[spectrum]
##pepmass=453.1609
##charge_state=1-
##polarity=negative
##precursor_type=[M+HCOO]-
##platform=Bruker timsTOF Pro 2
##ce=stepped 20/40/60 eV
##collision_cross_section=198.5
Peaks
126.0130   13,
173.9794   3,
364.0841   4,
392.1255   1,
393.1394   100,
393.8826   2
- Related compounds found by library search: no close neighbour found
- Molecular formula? C19H25FN4O3S
- Structure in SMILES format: COc1ccc(S(=O)(=O)N2CCCC(c3nnc4n3CCCCC4)C2)cc1F
